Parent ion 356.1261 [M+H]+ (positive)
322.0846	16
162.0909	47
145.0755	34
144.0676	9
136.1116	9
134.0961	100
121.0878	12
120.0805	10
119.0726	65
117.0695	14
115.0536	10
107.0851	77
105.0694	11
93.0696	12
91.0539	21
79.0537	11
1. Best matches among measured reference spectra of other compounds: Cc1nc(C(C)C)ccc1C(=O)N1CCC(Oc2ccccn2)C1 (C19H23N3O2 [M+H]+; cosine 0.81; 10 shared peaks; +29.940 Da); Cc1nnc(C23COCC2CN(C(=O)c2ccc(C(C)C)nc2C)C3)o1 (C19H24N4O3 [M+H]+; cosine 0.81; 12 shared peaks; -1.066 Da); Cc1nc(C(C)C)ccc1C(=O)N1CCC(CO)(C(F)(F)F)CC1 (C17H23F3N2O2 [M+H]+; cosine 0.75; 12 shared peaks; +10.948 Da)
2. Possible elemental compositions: C13H18ClF4N5 (+0.4 ppm), C9H19F5N5O2P (-2.3 ppm), C10H19ClF5N5O (-2.8 ppm), C18H18ClN5O (-3.3 ppm), C11H17N9O3S (+3.7 ppm); 43 CHNOPSFCl formulas within 5 ppm
3. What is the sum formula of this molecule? C18H18ClN5O
4. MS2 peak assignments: 322.0846 C17H13ClN5+; 162.0909 C10H12NO+; 145.0755 C9H9N2+; 134.0961 C9H12N+; 121.0878 C8H11N+; 119.0726 C8H9N+; 117.0695 C9H9+; 105.0694 C8H9+
5. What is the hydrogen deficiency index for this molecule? 12
6. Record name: N-[1-(3-chloropyridin-2-yl)-1H-pyrazol-3-yl]-2-methyl-6-(propan-2-yl)pyridine-3-carboxamide
7. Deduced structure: Cc1nc(C(C)C)ccc1C(=O)Nc1ccn(-c2ncccc2Cl)n1
8. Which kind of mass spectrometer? Orbitrap ID-X
9. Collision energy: NCE 60
